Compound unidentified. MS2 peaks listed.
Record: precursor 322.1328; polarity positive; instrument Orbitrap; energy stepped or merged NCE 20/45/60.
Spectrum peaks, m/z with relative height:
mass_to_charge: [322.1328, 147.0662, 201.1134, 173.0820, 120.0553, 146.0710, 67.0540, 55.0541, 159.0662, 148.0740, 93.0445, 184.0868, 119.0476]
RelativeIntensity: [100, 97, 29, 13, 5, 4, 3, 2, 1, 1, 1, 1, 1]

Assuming [M+H]+, what neutral mass results? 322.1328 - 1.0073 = 321.1255 Da.
formula_candidates=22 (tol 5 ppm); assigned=C14H19N5O2S; error=-1.3 ppm; rdbe=8
Diagnostic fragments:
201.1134 C11H13N4+, loss of C3H7NO2S
173.0820 C9H9N4+, loss of C5H11NO2S
147.0662 C7H7N4+, loss of C7H13NO2S
146.0710 C8H8N3+, loss of C6H12N2O2S
120.0553 C6H6N3+, loss of C8H14N2O2S
Substructures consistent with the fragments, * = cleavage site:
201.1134 *C1CCN(c2nccn3nccc23)CC1
120.0553 *c1nccn2nccc12
Final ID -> O=S(=O)(NC1CCN(c2nccn3nccc23)CC1)C1CC1 | C14H19N5O2S
